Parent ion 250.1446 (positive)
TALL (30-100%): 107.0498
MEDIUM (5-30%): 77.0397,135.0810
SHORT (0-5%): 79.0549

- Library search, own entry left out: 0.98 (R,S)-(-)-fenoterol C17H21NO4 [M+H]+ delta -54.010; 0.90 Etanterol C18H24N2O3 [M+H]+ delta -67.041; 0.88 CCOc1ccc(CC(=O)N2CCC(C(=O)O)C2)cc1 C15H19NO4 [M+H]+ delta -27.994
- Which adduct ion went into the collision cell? [M+H]+
- Deduce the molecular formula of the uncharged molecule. C14H19NO3
- Peak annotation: 135.0810 C9H11O+, 107.0498 C7H7O+, 77.0397 C6H5+
- List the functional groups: amide; phenol; benzene ring
- SMILES: CC(Cc1ccc(O)cc1)NC(=O)C1CCOC1
- Instrument: Bruker timsTOF Pro 2
- Which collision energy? 40 eV
- Collision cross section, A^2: 156.2
